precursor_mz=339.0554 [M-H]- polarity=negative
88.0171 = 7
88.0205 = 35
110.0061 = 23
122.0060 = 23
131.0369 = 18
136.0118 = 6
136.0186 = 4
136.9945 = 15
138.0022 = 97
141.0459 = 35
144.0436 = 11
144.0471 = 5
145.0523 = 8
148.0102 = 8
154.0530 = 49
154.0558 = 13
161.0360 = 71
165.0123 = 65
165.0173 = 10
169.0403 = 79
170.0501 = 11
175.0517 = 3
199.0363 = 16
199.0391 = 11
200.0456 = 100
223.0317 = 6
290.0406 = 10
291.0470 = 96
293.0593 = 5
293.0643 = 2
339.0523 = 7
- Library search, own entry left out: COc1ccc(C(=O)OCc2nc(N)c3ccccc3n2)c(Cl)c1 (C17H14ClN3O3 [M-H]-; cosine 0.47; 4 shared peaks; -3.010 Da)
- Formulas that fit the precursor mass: C16H12N4O3S (-1.0 ppm), C9H18F2O9S (-3.8 ppm), C10H18Cl2N6OS (-3.8 ppm), C13H19ClFO5P (-4.7 ppm), C14H17ClF3O2P (+5.9 ppm); 117 CHNOPSFCl formulas within 10 ppm
- Give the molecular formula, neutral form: C16H12N4O3S
- Which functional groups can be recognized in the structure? nitro; benzene ring; indole; thiophene; pyrimidine
- Suggested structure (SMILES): Cc1cc2c(=O)[nH]c(Cc3c[nH]c4ccc([N+](=O)[O-])cc34)nc2s1
- Compound: 6-methyl-2-[(5-nitro-1H-indol-3-yl)methyl]-3H,4H-thieno[2,3-d]pyrimidin-4-one
- Instrument: Bruker timsTOF Pro 2
- Collision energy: 60 eV
- Collision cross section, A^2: 181.4
